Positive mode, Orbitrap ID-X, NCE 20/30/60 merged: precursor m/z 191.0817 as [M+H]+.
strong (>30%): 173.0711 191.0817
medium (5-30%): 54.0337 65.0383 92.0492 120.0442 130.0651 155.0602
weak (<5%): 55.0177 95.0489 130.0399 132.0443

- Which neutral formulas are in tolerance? C10H10N2O2 (+1.0 ppm), C7H11FN2O3 (-5.0 ppm)
- Which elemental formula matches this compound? C10H10N2O2
- Losses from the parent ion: H2O (water) to 173.0711, H4O2 (two waters) to 155.0602
- Compound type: Benzodiazines
- Natural-product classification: Alkaloids > Anthranilic acid alkaloids
- Translate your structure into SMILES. CC(O)c1nc(=O)c2ccccc2[nH]1
- Exam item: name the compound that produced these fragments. Chrysogine
